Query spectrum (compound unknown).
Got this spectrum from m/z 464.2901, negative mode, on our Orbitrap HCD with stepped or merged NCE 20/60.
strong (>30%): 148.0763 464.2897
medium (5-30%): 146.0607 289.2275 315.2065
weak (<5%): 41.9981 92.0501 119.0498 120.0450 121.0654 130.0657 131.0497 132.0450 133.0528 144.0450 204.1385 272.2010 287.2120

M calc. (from [M-H]-): 464.2901 + 1.0073 = 465.2974 Da
Taking C28H39N3O3 from the 31 candidates at 5 ppm (-3.8 ppm error, RDBE 11).
Can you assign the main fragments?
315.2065 C19H27N2O2-, loss of C9H11NO
289.2275 C18H29N2O-, loss of C10H9NO2
204.1385 C13H18NO-, loss of C15H20N2O2
148.0763 C9H10NO-, loss of C19H28N2O2
146.0607 C9H8NO-, loss of C19H30N2O2
130.0657 C9H8N-, loss of C19H30N2O3
119.0498 C8H7O-, loss of C20H31N3O2
Bond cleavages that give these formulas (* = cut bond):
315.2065 *C(=O)NC(CN1CCC(C)(c2cccc(O)c2)C(C)C1)C(C)C
289.2275 *NC(CN1CCC(C)(c2cccc(O)c2)C(C)C1)C(C)C
204.1385 *N1CCC(C)(c2cccc(O)c2)C(C)C1
148.0763 *C1Cc2ccc(O)cc2CN1
Final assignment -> JDTic, C28H39N3O3, c1(O)ccc2c(c1)CNC(C(=O)NC(CN1CCC(C)(c3cccc(O)c3)C(C)C1)C(C)C)C2
